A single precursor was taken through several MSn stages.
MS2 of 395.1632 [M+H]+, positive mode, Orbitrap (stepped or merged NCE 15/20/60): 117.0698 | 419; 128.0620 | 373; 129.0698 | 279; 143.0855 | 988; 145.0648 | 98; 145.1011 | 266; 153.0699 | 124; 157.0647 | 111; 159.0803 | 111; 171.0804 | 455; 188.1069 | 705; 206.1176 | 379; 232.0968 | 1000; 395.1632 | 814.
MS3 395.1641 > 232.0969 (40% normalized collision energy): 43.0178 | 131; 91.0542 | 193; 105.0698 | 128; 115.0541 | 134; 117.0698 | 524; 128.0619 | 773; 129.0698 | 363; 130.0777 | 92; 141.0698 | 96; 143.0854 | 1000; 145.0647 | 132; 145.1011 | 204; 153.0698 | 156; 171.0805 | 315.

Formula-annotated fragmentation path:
C19H27N2O5S+ -(C6H13NO2S)-> C13H14NO3+
1. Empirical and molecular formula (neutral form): C19H26N2O5S
2. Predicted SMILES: O=C(O)c1ccccc1C1CCN(C(=O)NCC2CCCCS2(=O)=O)CC1
